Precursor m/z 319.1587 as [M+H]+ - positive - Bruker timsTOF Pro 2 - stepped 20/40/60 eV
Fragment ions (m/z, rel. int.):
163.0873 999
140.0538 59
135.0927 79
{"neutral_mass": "318.1514", "candidate_formulas": "C16H22N4OS (0.0 ppm), C13H23FN4O2S (-3.6 ppm), C8H21ClF2N8O (+6.1 ppm), C10H24F2N4O3S (-7.2 ppm), C16H27FOS2 (+8.4 ppm); 33 CHNOPSFCl formulas within 10 ppm", "formula": "C16H22N4OS", "fragments": "163.0873 C9H11N2O+; 140.0538 C7H10NS+; 135.0927 C8H11N2+", "rdbe": "8", "smiles": "CCC(NC(=O)Nc1c(C)cc(C)nc1C)c1nc(C)cs1"}
